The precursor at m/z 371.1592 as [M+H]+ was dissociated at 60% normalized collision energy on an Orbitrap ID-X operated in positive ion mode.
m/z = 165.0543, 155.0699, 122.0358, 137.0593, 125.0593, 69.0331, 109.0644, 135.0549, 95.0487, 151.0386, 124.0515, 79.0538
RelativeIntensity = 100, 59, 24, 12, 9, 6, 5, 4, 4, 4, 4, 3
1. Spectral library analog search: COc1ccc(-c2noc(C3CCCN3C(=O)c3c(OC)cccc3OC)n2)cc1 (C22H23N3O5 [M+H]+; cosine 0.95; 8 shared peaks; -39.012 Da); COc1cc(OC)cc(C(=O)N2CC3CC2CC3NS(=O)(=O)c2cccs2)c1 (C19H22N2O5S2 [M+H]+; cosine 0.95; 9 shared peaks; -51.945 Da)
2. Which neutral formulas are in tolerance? C15H31ClN2O2S2 (+1.0 ppm), C10H24Cl2N10O (+2.1 ppm), C20H22N2O5 (-2.6 ppm), C10H23ClF4N6O2 (+3.3 ppm), C9H23F4N6O3P (+3.7 ppm); 42 CHNOPSFCl formulas within 5 ppm
3. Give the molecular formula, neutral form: C20H22N2O5
4. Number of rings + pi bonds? 11
5. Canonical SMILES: c1cc(NC(=O)c2cc(OC)cc(OC)c2)cc(OC)c1N1CCCC1=O
